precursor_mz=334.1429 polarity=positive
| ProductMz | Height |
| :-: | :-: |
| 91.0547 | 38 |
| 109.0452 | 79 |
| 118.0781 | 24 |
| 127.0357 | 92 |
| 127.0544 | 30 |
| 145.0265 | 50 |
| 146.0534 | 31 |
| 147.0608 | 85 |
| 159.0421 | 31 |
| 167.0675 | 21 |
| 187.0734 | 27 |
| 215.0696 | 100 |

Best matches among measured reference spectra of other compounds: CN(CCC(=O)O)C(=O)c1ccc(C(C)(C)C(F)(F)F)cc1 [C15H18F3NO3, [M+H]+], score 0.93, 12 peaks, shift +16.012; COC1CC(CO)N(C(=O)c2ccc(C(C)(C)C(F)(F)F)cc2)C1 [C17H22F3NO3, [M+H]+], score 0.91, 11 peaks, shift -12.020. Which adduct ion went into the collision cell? [M+H]+. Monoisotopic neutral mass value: 333.1352. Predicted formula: C16H19F4NO2. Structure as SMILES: CC(C)(c1ccc(C(=O)N2CC(F)CC2CO)cc1)C(F)(F)F. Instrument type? Bruker timsTOF Pro 2. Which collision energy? 60 eV. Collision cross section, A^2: 175.4.
